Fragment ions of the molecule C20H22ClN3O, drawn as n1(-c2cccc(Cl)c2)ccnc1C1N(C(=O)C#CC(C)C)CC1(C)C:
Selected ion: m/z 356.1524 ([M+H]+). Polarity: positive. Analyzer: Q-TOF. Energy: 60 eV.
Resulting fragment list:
67.054:4[C5H7+] 89.039:3 94.065:5[C6H8N+] 95.050:4[C6H7O+] 116.050:10[C8H6N+] 117.058:100[C8H7N+] 125.016:4[C7H6Cl+] 152.027:3 156.069:5 179.037:6[C9H8ClN2+] 191.038:4[C10H8ClN2+] 203.038:5[C11H8ClN2+] 217.052:10[C12H10ClN2+] 233.084:22[C13H14ClN2+]
CCS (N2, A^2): 189.8
